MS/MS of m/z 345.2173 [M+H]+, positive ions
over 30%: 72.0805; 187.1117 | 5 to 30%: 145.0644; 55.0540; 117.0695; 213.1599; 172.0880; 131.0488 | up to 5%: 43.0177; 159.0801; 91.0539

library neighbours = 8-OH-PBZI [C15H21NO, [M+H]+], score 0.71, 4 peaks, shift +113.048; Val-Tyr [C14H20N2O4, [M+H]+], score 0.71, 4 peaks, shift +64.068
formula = C20H28N2O3
smiles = Cc1c(C(NC(=O)NC2CCC(O)CC2)C(C)C)oc2ccccc12
instrument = Orbitrap ID-X
collision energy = merged NCE 15/20/60
